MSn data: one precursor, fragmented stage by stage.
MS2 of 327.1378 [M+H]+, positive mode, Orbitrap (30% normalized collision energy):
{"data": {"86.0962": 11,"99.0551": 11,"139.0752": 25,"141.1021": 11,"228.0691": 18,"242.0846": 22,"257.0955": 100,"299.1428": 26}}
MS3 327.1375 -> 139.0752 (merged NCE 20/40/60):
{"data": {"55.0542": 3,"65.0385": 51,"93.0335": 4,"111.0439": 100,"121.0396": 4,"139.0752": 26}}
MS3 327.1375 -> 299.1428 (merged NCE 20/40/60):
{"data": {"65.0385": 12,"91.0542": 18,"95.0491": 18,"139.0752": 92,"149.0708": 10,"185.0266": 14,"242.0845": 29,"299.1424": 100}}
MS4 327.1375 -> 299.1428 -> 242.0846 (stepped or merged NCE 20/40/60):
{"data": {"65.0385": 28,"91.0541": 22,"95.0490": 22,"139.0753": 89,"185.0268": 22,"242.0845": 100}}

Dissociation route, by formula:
C15H23N2O4S+ -(CO)-> C14H23N2O3S+ -(C3H7N)-> C11H16NO3S+
1. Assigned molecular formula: C15H22N2O4S
2. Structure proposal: CCOc1cccc(S(=O)(=O)N2CCN(C(C)C)C(=O)C2)c1
